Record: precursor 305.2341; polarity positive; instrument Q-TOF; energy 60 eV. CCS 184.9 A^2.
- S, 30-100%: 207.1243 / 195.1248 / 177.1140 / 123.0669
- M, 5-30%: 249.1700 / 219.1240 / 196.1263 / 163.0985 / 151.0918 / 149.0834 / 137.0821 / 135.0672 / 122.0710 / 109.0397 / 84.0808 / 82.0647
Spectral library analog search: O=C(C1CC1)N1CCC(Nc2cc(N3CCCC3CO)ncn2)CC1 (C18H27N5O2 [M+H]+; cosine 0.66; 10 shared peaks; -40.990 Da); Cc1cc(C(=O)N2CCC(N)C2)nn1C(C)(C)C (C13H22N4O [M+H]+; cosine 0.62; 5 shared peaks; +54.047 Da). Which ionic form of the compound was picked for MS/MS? [M+H]+. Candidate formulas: C17H28N4O (+1.7 ppm), C17H36S2 (+3.2 ppm), C16H33ClN2O (-4.3 ppm); 8 CHNOPSFCl formulas within 10 ppm. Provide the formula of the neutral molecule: C17H28N4O. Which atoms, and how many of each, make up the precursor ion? C17H29N4O+. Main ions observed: 195.1248 C9H15N4O+; 177.1140 C9H13N4+; 123.0669 C5H7N4+. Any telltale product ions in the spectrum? 84.0808 = tetrahydropyridinium (piperidine type). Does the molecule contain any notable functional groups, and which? piperidine; pyrimidine. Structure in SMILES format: CC(C)(C)OC1CCN(c2cc(NCC3CC3)ncn2)CC1. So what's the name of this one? 6-[4-(tert-butoxy)piperidin-1-yl]-N-(cyclopropylmethyl)pyrimidin-4-amine.
